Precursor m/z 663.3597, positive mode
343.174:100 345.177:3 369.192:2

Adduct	[2M+Na]+
Formula	C16H24N4O3
Fragments	343.174 C16H24N4NaO3+
Instrument	Bruker timsTOF Pro 2
Collision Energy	20 eV
Ccs	258.2
